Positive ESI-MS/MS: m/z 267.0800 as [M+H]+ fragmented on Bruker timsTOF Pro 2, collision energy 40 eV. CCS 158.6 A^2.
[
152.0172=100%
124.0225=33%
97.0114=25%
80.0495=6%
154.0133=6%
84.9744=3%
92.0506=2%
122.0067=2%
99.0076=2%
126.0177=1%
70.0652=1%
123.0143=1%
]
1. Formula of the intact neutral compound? C12H14N2O3S
2. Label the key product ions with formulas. 152.0172 C7H6NOS+, 124.0225 C6H6NS+, 80.0495 C5H6N+
3. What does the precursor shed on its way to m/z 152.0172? C5H9NO2
4. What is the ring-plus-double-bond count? 7
5. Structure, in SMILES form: O=C(O)CN(C(=O)c1csc(C2CC2)n1)C1CC1
